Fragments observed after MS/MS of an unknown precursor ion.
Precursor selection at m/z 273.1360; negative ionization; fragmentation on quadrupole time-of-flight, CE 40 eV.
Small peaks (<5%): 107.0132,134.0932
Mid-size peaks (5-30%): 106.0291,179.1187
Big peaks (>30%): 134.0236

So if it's [M-H]-, the molecule itself is 273.1360 + 1.0073 = 274.1433 Da.
Considering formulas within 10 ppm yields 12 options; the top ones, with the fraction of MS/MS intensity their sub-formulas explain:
C14H18N4O2 +1.1 ppm, 100%
C9H19ClN8 +4.2 ppm, 99%
C9H18F4N4O +5.8 ppm, 76%
C13H22O6 +6.0 ppm, 91%
Preferred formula C14H18N4O2 -- +1.1 ppm, RDBE 8, strongest fragment support.
Reading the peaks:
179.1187 C10H15N2O-, loss of C4H2N2O
106.0291 C6H4NO-, loss of C8H13N3O
Parts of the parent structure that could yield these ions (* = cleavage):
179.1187 *c1noc(CCCC2CCCC2)n1
Annotation: C1CCC(CCCc2nc(-c3c[nH]c(=O)cn3)no2)C1, C14H18N4O2
